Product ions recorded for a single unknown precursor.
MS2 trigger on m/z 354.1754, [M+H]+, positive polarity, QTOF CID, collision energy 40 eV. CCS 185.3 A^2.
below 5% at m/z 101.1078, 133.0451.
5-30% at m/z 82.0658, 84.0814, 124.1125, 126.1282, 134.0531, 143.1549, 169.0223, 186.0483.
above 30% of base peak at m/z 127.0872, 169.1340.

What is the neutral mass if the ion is [M+H]+? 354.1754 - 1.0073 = 353.1681 Da.
Elemental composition C18H25ClFN3O (+3.1 ppm, RDBE 7), picked from 45 formulas within 10 ppm.
Main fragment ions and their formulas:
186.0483 C9H10ClFN+, loss of C9H16N2O
169.1340 C9H17N2O+, loss of C9H9ClFN
169.0223 C9H7ClF+, loss of C9H19N3O
143.1549 C8H19N2+, loss of C10H7ClFNO
127.0872 C6H11N2O+, loss of C12H15ClFN
126.1282 C8H16N+, loss of C10H10ClFN2O
124.1125 C8H14N+, loss of C10H12ClFN2O
84.0814 C5H10N+, loss of C13H16ClFN2O
82.0658 C5H8N+, loss of C13H18ClFN2O
Substructure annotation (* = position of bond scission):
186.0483 *NC1CC1c1c(F)cccc1Cl
169.1340 *C(=O)NCC1CCN(C(C)C)C1
169.0223 *C1CC1c1c(F)cccc1Cl
143.1549 *NCC1CCN(C(C)C)C1
We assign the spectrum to 3-[2-(2-chloro-6-fluorophenyl)cyclopropyl]-1-{[1-(propan-2-yl)pyrrolidin-3-yl]methyl}urea, formula C18H25ClFN3O, SMILES CC(C)N1CCC(CNC(=O)NC2CC2c2c(F)cccc2Cl)C1.
